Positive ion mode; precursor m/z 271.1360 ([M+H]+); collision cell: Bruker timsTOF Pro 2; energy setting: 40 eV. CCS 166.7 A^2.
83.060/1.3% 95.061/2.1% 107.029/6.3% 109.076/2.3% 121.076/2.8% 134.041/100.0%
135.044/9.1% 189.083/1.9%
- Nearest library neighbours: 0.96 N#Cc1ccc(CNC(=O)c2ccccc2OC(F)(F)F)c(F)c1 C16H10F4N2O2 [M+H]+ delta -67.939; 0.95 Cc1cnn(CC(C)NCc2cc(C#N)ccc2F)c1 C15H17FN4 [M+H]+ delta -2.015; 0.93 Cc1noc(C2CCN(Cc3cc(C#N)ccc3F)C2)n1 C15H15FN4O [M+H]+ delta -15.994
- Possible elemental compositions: C15H15FN4 (+2.4 ppm), C7H22N6OS2 (-3.4 ppm), C14H19FO4 (+7.4 ppm), C11H21ClF2N2O (-8.6 ppm); 19 CHNOPSFCl formulas within 10 ppm
- Identify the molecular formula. C15H15FN4
- Key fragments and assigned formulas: 134.041 C8H5FN+, 107.029 C7H4F+
- Connectivity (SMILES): Cc1cnn(C2CN(Cc3ccc(C#N)cc3F)C2)c1
